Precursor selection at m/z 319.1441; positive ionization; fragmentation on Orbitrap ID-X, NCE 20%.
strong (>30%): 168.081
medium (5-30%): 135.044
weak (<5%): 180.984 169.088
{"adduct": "[M+H]+", "formula": "C20H18N2O2", "smiles": "COc1ccc(C(=O)NN(c2ccccc2)c2ccccc2)cc1"}
